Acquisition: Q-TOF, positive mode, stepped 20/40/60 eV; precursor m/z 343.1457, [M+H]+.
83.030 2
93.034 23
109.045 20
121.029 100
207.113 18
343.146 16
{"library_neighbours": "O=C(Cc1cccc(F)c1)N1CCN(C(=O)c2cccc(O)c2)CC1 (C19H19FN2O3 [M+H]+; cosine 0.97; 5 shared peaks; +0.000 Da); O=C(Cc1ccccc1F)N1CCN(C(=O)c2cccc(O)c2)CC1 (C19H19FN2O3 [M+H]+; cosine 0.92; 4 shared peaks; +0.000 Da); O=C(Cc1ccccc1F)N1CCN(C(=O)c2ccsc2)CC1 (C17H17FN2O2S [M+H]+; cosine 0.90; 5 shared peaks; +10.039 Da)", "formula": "C19H19FN2O3", "groups": "amide, phenol, benzene ring, piperazine, aryl fluoride", "smiles": "c1cc(F)ccc1CC(=O)N1CCN(C(=O)c2cccc(O)c2)CC1"}
